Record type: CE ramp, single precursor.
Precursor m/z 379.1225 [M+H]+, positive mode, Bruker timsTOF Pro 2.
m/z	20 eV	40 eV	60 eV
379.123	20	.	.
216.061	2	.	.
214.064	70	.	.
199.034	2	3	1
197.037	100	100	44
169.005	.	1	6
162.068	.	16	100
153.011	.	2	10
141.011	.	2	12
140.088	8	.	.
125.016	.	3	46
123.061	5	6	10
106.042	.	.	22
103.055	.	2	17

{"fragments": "197.037 C10H10ClO2+, 153.011 C8H6ClO+, 125.016 C7H6Cl+, 123.061 C8H8F+, 103.055 C8H7+", "formula": "C19H20ClFN2O3", "smiles": "O=C(NCCc1ccc(F)cc1)NCCc1cc(Cl)c2c(c1)OCCO2"}
